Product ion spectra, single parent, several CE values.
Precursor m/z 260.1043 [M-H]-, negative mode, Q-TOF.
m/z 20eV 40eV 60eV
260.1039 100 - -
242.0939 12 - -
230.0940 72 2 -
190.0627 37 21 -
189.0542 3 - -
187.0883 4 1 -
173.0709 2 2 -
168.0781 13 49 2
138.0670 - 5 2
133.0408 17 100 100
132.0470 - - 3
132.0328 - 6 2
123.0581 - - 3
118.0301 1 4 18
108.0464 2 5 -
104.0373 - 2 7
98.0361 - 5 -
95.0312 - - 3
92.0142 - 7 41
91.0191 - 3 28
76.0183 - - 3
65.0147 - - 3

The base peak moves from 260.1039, C13H14N3O3-, at the lowest energy to 133.0408, C7H5N2O-, at the highest.
Q: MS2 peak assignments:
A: 242.0939 C13H12N3O2-, 230.0940 C12H12N3O2-, 190.0627 C9H8N3O2-, 168.0781 C7H10N3O2-, 133.0408 C7H5N2O-, 91.0191 C6H3O-
Q: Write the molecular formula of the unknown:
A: C13H15N3O3
Q: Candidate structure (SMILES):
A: Oc1cccc(-c2noc(CNC3CCOC3)n2)c1
